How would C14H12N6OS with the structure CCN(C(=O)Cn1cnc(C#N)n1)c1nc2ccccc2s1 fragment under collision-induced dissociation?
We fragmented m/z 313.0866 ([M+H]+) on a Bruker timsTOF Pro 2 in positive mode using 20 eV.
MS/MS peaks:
134.0473:6 162.0782:4 179.0640:8 191.0280:6 191.0642:16 219.0595:100 221.0549:5 244.0546:7 313.0874:27
Ion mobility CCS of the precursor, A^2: 173.2
